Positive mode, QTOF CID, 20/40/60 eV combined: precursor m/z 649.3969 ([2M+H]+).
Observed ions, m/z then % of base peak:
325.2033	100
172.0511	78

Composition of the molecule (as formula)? C19H24N4O. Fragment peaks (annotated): 325.2033 C19H25N4O+, 172.0511 C9H6N3O+. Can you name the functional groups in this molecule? amide, benzene ring. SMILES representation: O=C(c1cccc(-c2ncn[nH]2)c1)N(CC1CCCCC1)C1CC1.
